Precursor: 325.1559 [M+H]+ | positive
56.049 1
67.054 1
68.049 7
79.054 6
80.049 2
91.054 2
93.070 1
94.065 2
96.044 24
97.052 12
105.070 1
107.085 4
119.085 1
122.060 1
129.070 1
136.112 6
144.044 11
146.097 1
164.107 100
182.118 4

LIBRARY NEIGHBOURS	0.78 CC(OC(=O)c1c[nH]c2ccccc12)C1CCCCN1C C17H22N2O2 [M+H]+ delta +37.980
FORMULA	C19H20N2O3
SMILES	O=C(OC1CC2CC3CC(C1)N2CC3=O)c1c[nH]c2ccccc12
NAME	dolasetron
INSTRUMENT	Orbitrap ID-X
COLLISION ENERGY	60% (normalized)
